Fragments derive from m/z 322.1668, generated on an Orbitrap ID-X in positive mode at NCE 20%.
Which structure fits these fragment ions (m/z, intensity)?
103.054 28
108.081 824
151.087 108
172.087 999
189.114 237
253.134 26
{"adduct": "[M+H]+", "neutral_mass": "321.1590", "precursor_ion": "C18H20N5O+", "fragments": "189.114 C10H13N4+, 172.087 C10H10N3+, 151.087 C8H11N2O+, 108.081 C7H10N+", "formula": "C18H19N5O", "rdbe": "12", "groups": "urea; benzene ring", "smiles": "Cc1cccc(NC(=O)NC(Cn2nccn2)c2ccccc2)c1"}
